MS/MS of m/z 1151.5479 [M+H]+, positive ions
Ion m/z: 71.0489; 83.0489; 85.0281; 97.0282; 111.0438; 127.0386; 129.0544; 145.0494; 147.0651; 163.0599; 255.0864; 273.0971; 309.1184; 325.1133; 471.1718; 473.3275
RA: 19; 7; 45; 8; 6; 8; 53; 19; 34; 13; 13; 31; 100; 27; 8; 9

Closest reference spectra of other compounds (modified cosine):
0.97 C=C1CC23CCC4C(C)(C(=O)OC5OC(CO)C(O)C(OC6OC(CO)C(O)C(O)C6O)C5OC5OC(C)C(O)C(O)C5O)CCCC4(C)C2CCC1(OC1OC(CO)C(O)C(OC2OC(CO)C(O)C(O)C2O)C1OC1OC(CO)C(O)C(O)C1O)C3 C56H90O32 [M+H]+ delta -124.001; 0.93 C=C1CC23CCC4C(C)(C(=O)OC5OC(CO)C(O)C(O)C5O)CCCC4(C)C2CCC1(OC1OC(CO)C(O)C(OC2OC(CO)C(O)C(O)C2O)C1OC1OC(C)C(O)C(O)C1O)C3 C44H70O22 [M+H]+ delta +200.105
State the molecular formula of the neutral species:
C54H86O26
Assign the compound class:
Lipids and lipid-like molecules > Prenol lipids > Terpene glycosides
Predicted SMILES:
CC1OC(OC2C(CO)OC(OCC3OC(OC(=O)C45CCC6(C)C(=CCC7C8(C)CC(O)C(O)C(C)(C(=O)O)C8CCC76C)C4CC(C)(C)CC5O)C(OC4OC(CO)C(O)C(O)C4O)C(O)C3O)C(O)C2O)C(O)C(O)C1O
Which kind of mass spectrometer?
Orbitrap ID-X
Which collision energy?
merged NCE 15/20/60
